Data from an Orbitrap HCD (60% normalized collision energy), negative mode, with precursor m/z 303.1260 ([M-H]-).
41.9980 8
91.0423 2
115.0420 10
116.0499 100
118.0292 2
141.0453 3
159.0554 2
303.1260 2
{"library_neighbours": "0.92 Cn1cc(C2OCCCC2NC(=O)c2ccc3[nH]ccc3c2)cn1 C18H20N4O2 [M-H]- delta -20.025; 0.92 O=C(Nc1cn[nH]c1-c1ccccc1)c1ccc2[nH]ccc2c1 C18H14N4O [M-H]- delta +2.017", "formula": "C18H16N4O", "precursor_ion": "C18H15N4O-", "smiles": "Cn1cnc2cc(CNC(=O)c3ccc4cc[nH]c4c3)ccc21", "name": "N-[(1-METHYL-1H-1,3-BENZODIAZOL-5-YL)METHYL]-1H-INDOLE-6-CARBOXAMIDE"}
